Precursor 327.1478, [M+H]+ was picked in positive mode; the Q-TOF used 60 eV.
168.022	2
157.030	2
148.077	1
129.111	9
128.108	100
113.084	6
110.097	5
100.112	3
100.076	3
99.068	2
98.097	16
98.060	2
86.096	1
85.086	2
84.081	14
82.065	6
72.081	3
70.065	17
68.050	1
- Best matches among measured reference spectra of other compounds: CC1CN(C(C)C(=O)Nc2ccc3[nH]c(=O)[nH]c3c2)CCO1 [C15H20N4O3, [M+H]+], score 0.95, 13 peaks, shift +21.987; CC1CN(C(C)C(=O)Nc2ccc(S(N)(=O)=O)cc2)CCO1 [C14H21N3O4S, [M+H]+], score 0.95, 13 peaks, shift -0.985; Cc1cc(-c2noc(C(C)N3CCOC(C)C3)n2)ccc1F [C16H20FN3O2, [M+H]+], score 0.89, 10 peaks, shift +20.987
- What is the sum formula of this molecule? C16H23ClN2O3
- 2D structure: COc1cc(Cl)c(C)cc1NC(=O)C(C)N1CCOC(C)C1
